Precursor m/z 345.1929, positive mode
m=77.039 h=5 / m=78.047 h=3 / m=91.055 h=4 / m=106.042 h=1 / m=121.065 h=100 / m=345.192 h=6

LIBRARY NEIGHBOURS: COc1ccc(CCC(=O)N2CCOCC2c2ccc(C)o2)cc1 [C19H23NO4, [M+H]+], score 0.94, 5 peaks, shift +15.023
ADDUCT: [M+H]+
NEUTRAL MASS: 344.1848
FORMULA: C18H24N4O3
PRECURSOR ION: C18H25N4O3+
DIAGNOSTIC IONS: 121.065 = methoxybenzyl, 91.055 = benzyl/tropylium, 77.039 = phenyl
SMILES: COc1ccc(Cn2ccc(NC(=O)N3CC(O)C(C)(C)C3)n2)cc1
INSTRUMENT: Bruker timsTOF Pro 2
COLLISION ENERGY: 20/40/60 eV combined
CCS: 190.9
